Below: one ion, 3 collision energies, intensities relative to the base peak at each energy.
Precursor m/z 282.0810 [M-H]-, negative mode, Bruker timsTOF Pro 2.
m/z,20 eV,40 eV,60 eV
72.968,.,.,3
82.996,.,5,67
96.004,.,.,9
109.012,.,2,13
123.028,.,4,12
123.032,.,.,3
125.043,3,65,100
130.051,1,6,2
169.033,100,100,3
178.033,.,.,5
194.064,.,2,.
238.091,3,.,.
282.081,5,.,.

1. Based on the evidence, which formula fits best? C13H17NO4S
2. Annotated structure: c1(CC(C)C(=O)N2CCOCC2C(=O)O)cccs1
